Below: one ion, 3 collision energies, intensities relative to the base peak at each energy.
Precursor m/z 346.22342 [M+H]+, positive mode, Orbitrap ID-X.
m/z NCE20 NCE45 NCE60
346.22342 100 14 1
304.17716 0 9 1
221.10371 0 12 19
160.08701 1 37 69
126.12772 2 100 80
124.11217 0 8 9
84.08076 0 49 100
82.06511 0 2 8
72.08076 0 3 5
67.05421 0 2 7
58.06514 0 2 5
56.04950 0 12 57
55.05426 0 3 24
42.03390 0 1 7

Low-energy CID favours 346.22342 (C18H28N5O2+), whereas high-energy CID favours 84.08076 (C5H10N+).
Q: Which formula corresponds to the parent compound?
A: C18H27N5O2
Q: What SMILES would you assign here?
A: C12CN(c3cc(C)ncn3)CC1N(C1CCN(C(C)C)CC1)C(=O)O2
